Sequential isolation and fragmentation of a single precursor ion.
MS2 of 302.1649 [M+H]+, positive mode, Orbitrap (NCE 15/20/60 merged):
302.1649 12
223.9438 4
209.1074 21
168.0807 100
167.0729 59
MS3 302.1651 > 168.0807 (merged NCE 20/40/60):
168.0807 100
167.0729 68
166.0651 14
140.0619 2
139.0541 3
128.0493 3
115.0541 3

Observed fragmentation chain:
C20H20N3+ -(C8H10N2)-> C12H10N+
{"formula": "C20H19N3", "smiles": "CC(=NN(c1ccccc1)c1ccccc1)c1ccc(N)cc1"}
